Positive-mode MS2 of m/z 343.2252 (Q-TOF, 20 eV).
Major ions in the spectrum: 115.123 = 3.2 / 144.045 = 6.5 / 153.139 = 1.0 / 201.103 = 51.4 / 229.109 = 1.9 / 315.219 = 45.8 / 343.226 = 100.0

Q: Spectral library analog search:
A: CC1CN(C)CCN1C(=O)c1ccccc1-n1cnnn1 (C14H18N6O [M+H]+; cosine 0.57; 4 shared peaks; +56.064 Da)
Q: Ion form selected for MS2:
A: [M+H]+
Q: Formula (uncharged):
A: C18H26N6O
Q: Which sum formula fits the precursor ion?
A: C18H27N6O+
Q: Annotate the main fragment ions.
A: 201.103 C12H13N2O+; 144.045 C9H6NO+; 115.123 C6H15N2+
Q: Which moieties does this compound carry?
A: amide; tertiary amine; benzene ring
Q: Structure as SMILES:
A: CN1CCCN(CCCNC(=O)c2ccc(-n3ccnn3)cc2)CC1
